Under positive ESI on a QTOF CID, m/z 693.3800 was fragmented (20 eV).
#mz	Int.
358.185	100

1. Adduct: [2M+Na]+
2. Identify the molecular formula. C16H25N5O3
